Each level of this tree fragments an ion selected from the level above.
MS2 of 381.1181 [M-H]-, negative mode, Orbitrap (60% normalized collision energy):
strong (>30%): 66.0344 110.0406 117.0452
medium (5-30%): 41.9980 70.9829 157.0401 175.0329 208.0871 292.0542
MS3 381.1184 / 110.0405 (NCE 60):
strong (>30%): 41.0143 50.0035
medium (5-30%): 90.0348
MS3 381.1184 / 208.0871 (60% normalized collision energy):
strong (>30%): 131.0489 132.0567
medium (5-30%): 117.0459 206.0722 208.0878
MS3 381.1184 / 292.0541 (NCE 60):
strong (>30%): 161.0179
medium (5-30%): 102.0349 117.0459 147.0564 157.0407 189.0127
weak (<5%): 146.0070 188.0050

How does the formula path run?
C20H18FN4OS-, minus C14H13N3OS gives C6H5FN-
{"formula": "C20H19FN4OS", "smiles": "O=C(c1csc(Nc2ccccc2)n1)N1CCN(c2ccccc2F)CC1"}
